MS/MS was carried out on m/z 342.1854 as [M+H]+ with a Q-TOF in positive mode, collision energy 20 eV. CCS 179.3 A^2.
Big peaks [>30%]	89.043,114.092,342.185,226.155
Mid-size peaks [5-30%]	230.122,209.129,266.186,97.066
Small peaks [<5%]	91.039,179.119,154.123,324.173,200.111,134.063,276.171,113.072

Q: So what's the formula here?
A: C16H27N3O3S
Q: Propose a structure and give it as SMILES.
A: CCC(SC)C(=O)NC(c1nc(C(C)C)no1)C1CCOCC1
